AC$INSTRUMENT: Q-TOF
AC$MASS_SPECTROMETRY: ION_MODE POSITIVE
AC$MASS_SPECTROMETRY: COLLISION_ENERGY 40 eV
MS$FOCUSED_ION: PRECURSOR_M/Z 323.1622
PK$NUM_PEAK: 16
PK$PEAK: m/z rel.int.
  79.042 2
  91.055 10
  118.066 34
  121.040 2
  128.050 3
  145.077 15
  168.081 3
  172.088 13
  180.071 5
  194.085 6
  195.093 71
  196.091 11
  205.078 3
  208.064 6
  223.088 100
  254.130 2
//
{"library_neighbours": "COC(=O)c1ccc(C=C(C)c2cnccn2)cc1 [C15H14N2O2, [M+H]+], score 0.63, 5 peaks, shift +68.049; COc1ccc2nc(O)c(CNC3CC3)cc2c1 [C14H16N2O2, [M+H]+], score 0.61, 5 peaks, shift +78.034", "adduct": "[M+H]+", "candidate_formulas": "C14H19FN6O2 (-1.3 ppm), C16H22F4O2 (-2.1 ppm), C17H18N6O (+2.2 ppm), C19H27ClS (+8.5 ppm); 39 CHNOPSFCl formulas within 10 ppm", "formula": "C17H18N6O", "smiles": "N(Cc1ccc(Cn2cncn2)cc1)c1ncccc1C(=O)NC"}
